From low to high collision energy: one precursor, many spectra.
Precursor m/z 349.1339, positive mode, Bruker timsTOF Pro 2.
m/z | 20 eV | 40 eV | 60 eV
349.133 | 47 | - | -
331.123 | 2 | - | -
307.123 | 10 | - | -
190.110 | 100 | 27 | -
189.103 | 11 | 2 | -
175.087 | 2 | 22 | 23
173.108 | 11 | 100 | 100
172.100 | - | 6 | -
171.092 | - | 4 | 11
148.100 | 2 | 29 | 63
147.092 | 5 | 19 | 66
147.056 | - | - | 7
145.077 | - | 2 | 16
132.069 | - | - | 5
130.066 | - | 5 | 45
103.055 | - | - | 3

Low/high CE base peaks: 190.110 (C11H14N2O+) / 173.108 (C11H13N2+).
- Ionization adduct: [M+H]+
- Formula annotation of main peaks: 190.110 C11H14N2O+; 189.103 C11H13N2O+; 175.087 C10H11N2O+; 173.108 C11H13N2+; 171.092 C11H11N2+; 148.100 C9H12N2+; 147.092 C9H11N2+; 145.077 C9H9N2+
- Provide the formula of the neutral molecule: C16H20N4O3S
- Elucidated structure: CC(=O)Nc1cccc2c1N(S(=O)(=O)c1cn(C)c(C)n1)CCC2
